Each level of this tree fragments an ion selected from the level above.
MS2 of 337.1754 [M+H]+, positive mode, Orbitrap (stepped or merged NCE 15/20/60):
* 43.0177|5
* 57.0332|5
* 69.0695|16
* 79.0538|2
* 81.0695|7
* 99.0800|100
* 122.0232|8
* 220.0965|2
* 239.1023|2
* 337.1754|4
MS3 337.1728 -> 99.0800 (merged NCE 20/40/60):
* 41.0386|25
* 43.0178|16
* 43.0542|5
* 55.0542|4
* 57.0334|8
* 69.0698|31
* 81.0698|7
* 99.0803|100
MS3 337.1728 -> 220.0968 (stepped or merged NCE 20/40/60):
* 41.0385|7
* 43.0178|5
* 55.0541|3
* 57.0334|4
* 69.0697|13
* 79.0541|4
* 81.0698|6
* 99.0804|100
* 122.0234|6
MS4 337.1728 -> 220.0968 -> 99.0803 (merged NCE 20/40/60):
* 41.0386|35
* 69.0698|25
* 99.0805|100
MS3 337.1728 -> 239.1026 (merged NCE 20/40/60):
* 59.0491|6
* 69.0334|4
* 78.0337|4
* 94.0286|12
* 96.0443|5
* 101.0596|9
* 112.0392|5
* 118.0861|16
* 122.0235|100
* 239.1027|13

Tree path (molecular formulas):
C17H25N2O5+ -(C11H14N2O4)-> C6H11O+
C17H25N2O5+ -(C5H11NO2)-> C12H14NO3+ -(C6H3NO2)-> C6H11O+
C17H25N2O5+ -(C6H10O)-> C11H15N2O4+
1. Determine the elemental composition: C17H24N2O5
2. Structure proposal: COC(=O)CCCNC(=O)c1ccc(OCC2CCOCC2)nc1
